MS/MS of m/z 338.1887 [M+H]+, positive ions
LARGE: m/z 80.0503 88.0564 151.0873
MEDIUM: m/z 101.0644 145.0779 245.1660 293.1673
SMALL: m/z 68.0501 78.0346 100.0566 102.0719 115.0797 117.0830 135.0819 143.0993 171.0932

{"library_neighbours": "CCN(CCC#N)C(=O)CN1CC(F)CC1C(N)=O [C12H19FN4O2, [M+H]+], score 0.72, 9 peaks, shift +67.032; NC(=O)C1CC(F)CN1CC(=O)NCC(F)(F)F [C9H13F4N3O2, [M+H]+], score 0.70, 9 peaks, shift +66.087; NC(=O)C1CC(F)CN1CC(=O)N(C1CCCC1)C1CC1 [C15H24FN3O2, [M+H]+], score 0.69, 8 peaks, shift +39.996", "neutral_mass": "337.1802", "formula": "C17H24FN3O3", "neutral_losses": "CH3NO (formamide (or NH3 + CO)) to 293.1673", "name": "(2S,4R)-1-({[2-(2,6-dimethylphenoxy)ethyl]carbamoyl}methyl)-4-fluoropyrrolidine-2-carboxamide", "smiles": "Cc1cccc(C)c1OCCNC(=O)CN1CC(F)CC1C(N)=O", "instrument": "Bruker timsTOF Pro 2", "collision_energy": "40 eV", "ccs": "176.0"}
